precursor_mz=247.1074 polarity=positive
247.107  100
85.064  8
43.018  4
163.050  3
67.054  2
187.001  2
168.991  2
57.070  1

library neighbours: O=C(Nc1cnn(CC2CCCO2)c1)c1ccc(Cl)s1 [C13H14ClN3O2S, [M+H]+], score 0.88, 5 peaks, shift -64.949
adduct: [M+H]+
formula: C13H14N2O3
precursor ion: C13H15N2O3+
fragments: 85.064 C5H9O+; 43.018 C2H3O+
smiles: O=C(O)c1ccc2c(c1)ncn2CC1CCCO1
instrument: Orbitrap ID-X
collision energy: 20% (normalized)
